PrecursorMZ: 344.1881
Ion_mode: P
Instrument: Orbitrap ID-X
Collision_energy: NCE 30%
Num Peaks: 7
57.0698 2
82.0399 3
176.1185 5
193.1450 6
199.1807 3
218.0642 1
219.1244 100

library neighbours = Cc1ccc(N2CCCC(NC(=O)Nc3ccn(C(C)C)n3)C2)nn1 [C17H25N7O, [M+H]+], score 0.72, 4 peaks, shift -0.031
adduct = [M+H]+
candidate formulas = C18H22FN5O (0.0 ppm), C18H30FNS2 (+1.3 ppm), C15H31F2NOS2 (-2.0 ppm), C13H31ClN3O3P (+4.9 ppm); 19 CHNOPSFCl formulas within 5 ppm
formula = C18H22FN5O
smiles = Cc1ccc(N2CCCC(NC(=O)NCc3cccc(F)c3)C2)nn1
